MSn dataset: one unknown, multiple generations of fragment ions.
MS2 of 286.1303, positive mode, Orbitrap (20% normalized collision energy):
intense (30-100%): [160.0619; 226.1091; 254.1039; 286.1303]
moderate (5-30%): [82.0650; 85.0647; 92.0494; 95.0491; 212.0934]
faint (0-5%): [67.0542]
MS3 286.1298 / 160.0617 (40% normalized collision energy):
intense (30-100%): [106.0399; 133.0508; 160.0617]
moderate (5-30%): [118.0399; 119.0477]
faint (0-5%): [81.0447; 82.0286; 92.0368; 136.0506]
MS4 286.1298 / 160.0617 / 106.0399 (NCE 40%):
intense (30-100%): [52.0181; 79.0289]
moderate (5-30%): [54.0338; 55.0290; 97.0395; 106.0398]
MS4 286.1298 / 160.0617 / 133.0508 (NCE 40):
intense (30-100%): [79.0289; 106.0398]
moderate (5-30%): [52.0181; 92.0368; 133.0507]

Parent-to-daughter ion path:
C14H16N5O2+, minus C7H10O2 gives C7H6N5+, minus C2H2N2 gives C5H4N3+
C14H16N5O2+, minus C7H10O2 gives C7H6N5+, minus CHN gives C6H5N4+
- Identify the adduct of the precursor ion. [M+H]+
- Which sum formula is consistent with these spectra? C14H15N5O2
- Proposed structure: COCC1(Cc2nc(-c3cccn4ncnc34)no2)CC1
